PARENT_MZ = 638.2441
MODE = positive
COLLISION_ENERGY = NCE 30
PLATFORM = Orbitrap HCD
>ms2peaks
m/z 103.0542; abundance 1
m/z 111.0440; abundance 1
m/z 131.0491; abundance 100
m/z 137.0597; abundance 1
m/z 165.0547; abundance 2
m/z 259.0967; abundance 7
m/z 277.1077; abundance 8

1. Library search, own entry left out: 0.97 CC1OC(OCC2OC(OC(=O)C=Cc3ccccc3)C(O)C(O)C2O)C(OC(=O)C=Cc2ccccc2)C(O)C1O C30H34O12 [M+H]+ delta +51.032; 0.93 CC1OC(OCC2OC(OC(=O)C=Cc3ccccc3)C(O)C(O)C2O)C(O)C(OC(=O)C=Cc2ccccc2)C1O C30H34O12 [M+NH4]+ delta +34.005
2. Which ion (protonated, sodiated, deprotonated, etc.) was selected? [M+NH4]+
3. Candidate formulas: C30H36O14 (-0.4 ppm), C33H43ClFO2PS2 (-1.9 ppm), C19H39ClF2N4O14 (-2.7 ppm), C34H33N6O2PS (-3.3 ppm), C20H34ClF4N10O4P (-3.9 ppm); 443 CHNOPSFCl formulas within 5 ppm
4. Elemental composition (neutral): C30H36O14
5. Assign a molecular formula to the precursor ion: C30H40NO14+
6. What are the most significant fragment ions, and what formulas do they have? 277.1077 C15H17O5+, 259.0967 C15H15O4+, 131.0491 C9H7O+
7. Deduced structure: CC1OC(OC23C=COC(OC4OC(CO)C(O)C(O)C4O)C2C(C)=CC3=O)C(OC(=O)C=Cc2ccccc2)C(O)C1O
